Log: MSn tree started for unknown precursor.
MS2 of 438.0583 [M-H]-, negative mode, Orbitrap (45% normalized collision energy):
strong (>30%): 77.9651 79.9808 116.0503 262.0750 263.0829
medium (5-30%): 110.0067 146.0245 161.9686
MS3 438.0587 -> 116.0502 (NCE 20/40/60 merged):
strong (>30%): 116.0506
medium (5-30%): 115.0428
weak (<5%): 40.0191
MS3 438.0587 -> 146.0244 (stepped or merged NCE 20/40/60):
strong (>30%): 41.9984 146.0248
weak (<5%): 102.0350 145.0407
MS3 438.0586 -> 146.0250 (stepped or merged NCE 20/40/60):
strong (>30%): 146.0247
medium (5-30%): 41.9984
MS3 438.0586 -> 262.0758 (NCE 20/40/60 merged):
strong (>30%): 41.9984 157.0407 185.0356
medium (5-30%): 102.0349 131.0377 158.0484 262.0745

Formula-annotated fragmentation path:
C21H16N3O4S2- -(C13H10N2O4S2)-> C8H6N-
C21H16N3O4S2- -(C5H6NO2S2)-> C16H10N2O2-
FORMULA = C21H17N3O4S2
SMILES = NS(=O)(=O)c1ccc(CNC(=O)c2ccccc2-c2ncc(-c3ccccc3)o2)s1
